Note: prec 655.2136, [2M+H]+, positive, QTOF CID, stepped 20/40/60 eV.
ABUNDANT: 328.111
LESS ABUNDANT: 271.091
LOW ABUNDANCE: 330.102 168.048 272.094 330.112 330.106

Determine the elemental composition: C17H17N3O2S
Double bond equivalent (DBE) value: 11
Which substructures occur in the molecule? amide, benzene ring, thiophene, pyrimidine
Canonical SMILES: CCc1c(C)sc2nc(-c3cccc(C(=O)NC)c3)[nH]c(=O)c12
Exam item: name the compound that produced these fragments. 3-{5-ethyl-6-methyl-4-oxo-3H,4H-thieno[2,3-d]pyrimidin-2-yl}-N-methylbenzamide
